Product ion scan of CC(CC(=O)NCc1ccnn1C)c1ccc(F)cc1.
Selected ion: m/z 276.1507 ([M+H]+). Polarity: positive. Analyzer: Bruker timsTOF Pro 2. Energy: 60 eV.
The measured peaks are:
Peak m/z, rel_int, annotation
68.050, 4, C4H6N+
77.039, 10, 
81.046, 3, 
82.053, 3, C4H6N2+
83.061, 12, C4H7N2+
95.061, 100, 
103.055, 33, 
109.046, 5, C7H6F+
110.072, 7, C5H8N3+
123.060, 16, C8H8F+
CCS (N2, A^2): 160.2
